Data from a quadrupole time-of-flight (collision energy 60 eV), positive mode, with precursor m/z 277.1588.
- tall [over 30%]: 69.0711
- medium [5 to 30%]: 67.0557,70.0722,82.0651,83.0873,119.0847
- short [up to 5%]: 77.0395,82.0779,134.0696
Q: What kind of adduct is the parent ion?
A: [M+H]+
Q: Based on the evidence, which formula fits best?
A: C12H24N2O3S
Q: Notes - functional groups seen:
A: amide; sulfonamide
Q: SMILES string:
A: CCC1CCC(C(=O)NCC(C)S(N)(=O)=O)CC1
